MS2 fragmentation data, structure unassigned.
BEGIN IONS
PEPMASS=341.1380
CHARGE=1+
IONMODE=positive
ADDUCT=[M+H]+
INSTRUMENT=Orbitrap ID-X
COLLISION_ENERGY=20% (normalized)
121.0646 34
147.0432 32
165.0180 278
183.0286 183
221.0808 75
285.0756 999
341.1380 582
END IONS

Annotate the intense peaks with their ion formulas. 285.0756 C16H13O5+; 221.0808 C12H13O4+; 165.0180 C8H5O4+; 147.0432 C9H7O2+; 121.0646 C8H9O+
Fragment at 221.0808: C12H13O4+
Which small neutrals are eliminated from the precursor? C4H8 (butene) to 285.0756
Molecular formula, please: C20H20O5
NP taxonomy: Shikimates and Phenylpropanoids; Flavonoids
Propose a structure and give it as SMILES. CC(C)=CCc1c(O)cc(O)c2c1OC(c1ccc(O)cc1)CC2=O
Structure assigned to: 8-Prenylnaringenin
